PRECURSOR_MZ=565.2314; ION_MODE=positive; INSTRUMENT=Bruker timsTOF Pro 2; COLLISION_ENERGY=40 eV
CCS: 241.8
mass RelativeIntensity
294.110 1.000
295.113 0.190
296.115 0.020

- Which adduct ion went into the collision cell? [2M+Na]+
- From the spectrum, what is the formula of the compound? C16H17NO3
- Note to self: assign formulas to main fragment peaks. 294.110 C16H17NNaO3+
